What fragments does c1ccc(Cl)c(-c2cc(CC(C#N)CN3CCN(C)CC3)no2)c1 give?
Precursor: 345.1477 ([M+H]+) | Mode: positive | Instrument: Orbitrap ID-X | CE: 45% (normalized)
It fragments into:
# large [>30%]
113.107 [C6H13N2+]; 70.065 [C4H8N+]
# medium [5-30%]
182.084 [C12H10N2+]; 98.084 [C5H10N2+]; 245.048 [C13H10ClN2O+]
# small [<5%]
138.995; 58.065 [C3H8N+]; 101.107 [C5H13N2+]; 164.026 [C9H7ClN+]; 42.034 [C2H4N+]
